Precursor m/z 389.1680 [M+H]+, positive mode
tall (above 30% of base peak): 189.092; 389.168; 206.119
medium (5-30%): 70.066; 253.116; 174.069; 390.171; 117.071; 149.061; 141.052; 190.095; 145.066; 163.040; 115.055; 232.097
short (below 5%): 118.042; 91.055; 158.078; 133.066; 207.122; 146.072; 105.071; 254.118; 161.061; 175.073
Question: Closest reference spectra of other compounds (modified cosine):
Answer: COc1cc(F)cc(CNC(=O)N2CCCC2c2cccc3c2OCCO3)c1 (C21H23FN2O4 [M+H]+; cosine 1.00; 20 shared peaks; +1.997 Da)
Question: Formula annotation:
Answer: C21H22F2N2O3
Question: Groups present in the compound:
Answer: urea; benzene ring; pyrrolidine
Question: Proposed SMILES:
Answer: O=C(NCc1ccc(C(F)F)cc1)N1CCCC1c1cccc2c1OCCO2
Question: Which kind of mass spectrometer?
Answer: Bruker timsTOF Pro 2
Question: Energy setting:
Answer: stepped 20/40/60 eV
Question: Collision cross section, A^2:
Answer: 189.3
